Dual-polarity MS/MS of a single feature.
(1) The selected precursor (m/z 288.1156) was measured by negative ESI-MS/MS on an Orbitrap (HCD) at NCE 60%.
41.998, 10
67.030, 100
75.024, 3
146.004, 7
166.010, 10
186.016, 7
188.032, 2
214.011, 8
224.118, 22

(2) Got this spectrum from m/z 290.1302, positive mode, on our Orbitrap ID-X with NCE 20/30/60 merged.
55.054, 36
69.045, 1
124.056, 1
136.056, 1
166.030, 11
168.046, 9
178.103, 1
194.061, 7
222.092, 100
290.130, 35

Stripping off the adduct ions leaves 289.1229 from 288.1156 as [M-H]-, 289.1229 from 290.1302 as [M+H]+.
Assigned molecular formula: C15H16FN3O2. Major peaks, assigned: from the [M+H]+ precursor, 222.092 C12H13FNO2+, 194.061 C10H9FNO2+, 168.046 C8H7FNO2+, 166.030 C8H5FNO2+, 55.054 C4H7+. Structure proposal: O=C(O)c1cc(F)cc(N2CCC(n3cccn3)CC2)c1. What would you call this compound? 3-(4-(1H-PYRAZOL-1-YL)PIPERIDIN-1-YL)-5-FLUOROBENZOIC ACID.
